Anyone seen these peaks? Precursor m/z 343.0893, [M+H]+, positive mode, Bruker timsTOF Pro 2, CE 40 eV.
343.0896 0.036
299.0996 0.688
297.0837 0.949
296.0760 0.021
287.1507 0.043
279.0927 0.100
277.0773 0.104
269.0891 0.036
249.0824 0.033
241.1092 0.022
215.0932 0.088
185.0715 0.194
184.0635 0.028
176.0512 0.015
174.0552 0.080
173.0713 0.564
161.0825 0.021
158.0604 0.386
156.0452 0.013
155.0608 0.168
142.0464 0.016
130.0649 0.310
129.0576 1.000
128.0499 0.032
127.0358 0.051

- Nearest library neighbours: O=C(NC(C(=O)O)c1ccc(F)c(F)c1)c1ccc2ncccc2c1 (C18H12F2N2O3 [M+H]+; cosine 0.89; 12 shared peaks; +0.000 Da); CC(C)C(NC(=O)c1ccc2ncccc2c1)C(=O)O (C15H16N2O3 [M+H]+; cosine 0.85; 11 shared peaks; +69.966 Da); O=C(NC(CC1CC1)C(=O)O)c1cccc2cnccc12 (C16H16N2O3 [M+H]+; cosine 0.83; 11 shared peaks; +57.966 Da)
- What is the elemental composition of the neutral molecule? C18H12F2N2O3
- Assigned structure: O=C(NC(C(=O)O)c1ccc(F)cc1F)c1ccc2ncccc2c1
